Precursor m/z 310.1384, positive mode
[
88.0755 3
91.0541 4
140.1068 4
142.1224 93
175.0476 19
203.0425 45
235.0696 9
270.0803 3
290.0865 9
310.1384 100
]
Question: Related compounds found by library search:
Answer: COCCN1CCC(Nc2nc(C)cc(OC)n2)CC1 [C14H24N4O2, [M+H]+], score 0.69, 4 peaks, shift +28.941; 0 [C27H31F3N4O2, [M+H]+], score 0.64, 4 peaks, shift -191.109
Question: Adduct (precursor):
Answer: [M+H]+
Question: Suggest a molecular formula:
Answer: C15H20FN3OS
Question: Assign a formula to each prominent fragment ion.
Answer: 235.0696 C12H12FN2S+, 142.1224 C8H16NO+, 140.1068 C8H14NO+, 91.0541 C7H7+, 88.0755 C4H10NO+
Question: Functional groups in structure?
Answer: methoxy; tertiary amine; benzene ring; piperidine; thiazole; aryl fluoride
Question: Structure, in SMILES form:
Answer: Fc1cccc2nc(NC3CCN(CCOC)CC3)sc12
Question: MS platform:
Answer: Orbitrap ID-X
Question: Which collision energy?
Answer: 20% (normalized)
